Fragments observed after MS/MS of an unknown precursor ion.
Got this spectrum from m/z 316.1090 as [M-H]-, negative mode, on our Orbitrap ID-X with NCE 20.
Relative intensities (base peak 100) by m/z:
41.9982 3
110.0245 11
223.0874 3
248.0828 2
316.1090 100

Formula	C19H15N3O2
Groups	amide, benzene ring, furan, imidazole
Smiles	C(=O)(NC(c1ccccc1)c1nc2ccccc2[nH]1)c1ccco1
